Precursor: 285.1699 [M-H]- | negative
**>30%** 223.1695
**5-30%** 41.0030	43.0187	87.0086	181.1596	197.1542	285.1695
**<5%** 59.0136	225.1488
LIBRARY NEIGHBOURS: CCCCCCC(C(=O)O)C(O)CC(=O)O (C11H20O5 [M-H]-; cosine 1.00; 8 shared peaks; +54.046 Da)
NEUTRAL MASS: 286.1780
CANDIDATE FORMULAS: C16H27FOS (+1.8 ppm), C9H19FN10 (-2.2 ppm), C15H26O5 (-3.0 ppm), C11H22F4N4 (-3.1 ppm); 5 CHNOPSFCl formulas within 5 ppm
FORMULA: C15H26O5
CLASS: Lipids and lipid-like molecules > Fatty Acyls > Fatty acids and conjugates
SMILES: CCCCCC=CCCCC(C(=O)O)C(O)CC(=O)O
NAME: 2-dec-4-enyl-3-hydroxypentanedioic acid
INSTRUMENT: Orbitrap ID-X
COLLISION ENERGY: NCE 20/30/60 merged
